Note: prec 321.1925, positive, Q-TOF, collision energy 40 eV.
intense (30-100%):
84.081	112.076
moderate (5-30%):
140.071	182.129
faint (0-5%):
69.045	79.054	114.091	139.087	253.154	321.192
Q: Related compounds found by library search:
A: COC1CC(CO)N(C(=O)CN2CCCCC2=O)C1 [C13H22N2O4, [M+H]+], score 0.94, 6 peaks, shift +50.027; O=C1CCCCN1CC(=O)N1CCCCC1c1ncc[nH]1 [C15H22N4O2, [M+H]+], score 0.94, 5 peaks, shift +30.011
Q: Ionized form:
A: [M+H]+
Q: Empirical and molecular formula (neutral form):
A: C16H24N4O3
Q: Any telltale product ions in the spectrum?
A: 84.081 = tetrahydropyridinium (piperidine type)
Q: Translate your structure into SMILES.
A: O=C(CN1CCCCC1=O)NC1CC(Cn2ccnc2)CC1O
